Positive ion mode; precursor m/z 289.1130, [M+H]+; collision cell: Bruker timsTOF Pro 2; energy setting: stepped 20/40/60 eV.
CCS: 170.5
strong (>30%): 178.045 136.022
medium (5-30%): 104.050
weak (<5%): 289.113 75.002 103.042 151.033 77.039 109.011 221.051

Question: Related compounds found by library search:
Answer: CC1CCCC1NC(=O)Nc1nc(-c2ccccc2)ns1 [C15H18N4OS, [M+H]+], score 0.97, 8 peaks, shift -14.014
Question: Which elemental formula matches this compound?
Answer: C14H16N4OS
Question: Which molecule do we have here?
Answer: 3-(1-cyclopropylethyl)-1-(3-phenyl-1,2,4-thiadiazol-5-yl)urea
Question: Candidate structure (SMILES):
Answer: C(=O)(Nc1nc(-c2ccccc2)ns1)NC(C)C1CC1
